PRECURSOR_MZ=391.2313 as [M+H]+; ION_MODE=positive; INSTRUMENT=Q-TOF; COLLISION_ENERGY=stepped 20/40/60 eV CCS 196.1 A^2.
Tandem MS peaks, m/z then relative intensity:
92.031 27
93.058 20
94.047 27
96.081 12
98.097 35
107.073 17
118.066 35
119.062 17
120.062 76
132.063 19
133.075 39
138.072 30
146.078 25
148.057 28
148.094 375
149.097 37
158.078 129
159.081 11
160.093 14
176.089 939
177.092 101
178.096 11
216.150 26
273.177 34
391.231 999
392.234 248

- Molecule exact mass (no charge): 390.2231
- Assign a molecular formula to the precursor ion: C21H29F2N4O+
- Give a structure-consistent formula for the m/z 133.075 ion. C8H9N2+
- what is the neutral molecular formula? C21H28F2N4O
- Ring/double-bond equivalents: 9
- Give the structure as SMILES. O=C(C1CCN(CC(F)F)CC1)N1CCCC(Cn2cnc3ccccc32)C1
